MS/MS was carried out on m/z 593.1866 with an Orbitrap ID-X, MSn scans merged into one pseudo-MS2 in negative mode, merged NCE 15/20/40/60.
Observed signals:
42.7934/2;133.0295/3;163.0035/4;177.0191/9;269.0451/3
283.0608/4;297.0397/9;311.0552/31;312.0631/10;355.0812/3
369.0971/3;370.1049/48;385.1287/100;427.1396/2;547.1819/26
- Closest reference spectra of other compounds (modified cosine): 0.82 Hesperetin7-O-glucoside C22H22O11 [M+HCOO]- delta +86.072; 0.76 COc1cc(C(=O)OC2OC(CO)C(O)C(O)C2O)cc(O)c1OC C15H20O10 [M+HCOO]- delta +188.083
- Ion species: [M+HCOO]-
- Formula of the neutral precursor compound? C27H32O12
- Major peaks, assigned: 547.1819 C27H31O12-, 385.1287 C21H21O7-, 370.1049 C20H18O7-, 369.0971 C20H17O7-, 312.0631 C17H12O6-, 311.0552 C17H11O6-, 297.0397 C16H9O6-, 283.0608 C16H11O5-
- Which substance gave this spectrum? Maohuoside A
- Structure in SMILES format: COc1ccc(-c2oc3c(CCC(C)(C)O)c(OC4OC(CO)C(O)C(O)C4O)cc(O)c3c(=O)c2O)cc1
